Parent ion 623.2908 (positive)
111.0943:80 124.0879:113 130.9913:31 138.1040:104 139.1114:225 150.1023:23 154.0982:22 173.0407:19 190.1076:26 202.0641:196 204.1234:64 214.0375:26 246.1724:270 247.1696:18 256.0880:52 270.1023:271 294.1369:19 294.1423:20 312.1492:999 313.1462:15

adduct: [2M+H]+
neutral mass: 311.1416
formula: C13H21N5O2S
precursor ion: C26H43N10O4S2+
smiles: CC(C)n1cc(S(=O)(=O)Nc2cc(C(C)(C)C)n[nH]2)cn1
instrument: Bruker timsTOF Pro 2
collision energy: 60 eV
ccs: 253.5
